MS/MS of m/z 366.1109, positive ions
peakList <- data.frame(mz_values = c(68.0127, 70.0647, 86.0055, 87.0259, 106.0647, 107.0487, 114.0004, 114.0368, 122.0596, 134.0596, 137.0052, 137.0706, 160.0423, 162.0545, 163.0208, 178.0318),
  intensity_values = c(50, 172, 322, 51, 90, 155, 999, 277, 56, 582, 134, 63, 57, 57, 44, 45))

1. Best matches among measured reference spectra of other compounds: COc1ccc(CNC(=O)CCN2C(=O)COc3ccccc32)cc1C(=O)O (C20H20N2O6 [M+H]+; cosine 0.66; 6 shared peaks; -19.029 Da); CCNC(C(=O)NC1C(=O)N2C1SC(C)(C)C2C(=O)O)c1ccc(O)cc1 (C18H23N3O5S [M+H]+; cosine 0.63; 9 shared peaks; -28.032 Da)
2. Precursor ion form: [M+H]+
3. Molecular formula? C16H19N3O5S
4. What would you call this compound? amoxicillin
5. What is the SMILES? CC1(C)SC2C(NC(=O)C(N)c3ccc(O)cc3)C(=O)N2C1C(=O)O
6. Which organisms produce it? Podophyllum peltatum, Arundo donax
7. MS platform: Orbitrap ID-X
8. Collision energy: NCE 60
